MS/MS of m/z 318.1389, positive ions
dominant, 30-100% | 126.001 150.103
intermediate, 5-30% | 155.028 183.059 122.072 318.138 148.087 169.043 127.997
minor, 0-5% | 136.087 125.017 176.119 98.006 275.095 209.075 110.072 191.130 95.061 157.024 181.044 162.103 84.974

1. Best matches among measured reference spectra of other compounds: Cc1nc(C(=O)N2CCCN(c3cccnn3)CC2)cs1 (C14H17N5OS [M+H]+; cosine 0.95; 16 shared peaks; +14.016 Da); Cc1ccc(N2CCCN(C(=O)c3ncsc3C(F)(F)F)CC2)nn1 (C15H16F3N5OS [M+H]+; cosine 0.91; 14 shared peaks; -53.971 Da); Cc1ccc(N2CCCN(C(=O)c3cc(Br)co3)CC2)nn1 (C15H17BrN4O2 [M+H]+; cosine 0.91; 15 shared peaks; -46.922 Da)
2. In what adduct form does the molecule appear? [M+H]+
3. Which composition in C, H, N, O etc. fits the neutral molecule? C15H19N5OS
4. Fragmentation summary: 183.059 C8H11N2OS+, 155.028 C6H7N2OS+, 150.103 C8H12N3+, 126.001 C5H4NOS+, 122.072 C6H8N3+
5. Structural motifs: amide, thiazole
6. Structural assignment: Cc1ccc(N2CCCN(C(=O)c3csc(C)n3)CC2)nn1
7. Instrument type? Bruker timsTOF Pro 2
8. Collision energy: 40 eV
9. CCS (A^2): 167.7
